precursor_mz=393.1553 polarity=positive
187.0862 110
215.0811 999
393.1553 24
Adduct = [M+H]+
Formula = C21H20N4O4
Fragments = 215.0811 C12H11N2O2+; 187.0862 C11H11N2O+
Groups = amide, lactam, benzene ring, pyrimidine
Smiles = C1(=O)COc2cc(NC(=O)CCCc3nc(=O)c4ccccc4[nH]3)ccc2N1C
Instrument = Orbitrap ID-X
Collision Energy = NCE 30%
